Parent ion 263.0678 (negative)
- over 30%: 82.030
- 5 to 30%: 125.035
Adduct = [M-H]-
Formula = C12H12N2O5
Groups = carboxylic acid; amide; furan
Smiles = Cc1cc(C(=O)NCc2cc(C)c(C(=O)O)o2)no1
Instrument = Bruker timsTOF Pro 2
Collision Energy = stepped 20/40/60 eV
Ccs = 225.8
